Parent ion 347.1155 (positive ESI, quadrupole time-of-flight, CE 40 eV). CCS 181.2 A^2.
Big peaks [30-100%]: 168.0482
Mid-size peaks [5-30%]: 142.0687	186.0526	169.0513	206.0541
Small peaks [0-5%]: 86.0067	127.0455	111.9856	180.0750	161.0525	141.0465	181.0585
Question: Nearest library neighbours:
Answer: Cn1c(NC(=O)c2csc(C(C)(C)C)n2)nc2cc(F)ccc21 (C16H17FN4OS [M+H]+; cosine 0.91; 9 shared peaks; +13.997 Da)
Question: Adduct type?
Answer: [M+H]+
Question: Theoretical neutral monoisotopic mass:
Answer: 346.1075
Question: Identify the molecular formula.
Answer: C14H17F3N4OS
Question: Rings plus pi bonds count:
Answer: 7
Question: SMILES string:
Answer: Cc1c(C(F)(F)F)nn(C)c1NC(=O)c1csc(C(C)(C)C)n1
Question: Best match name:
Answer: 2-tert-butyl-N-[1,4-dimethyl-3-(trifluoromethyl)-1H-pyrazol-5-yl]-1,3-thiazole-4-carboxamide
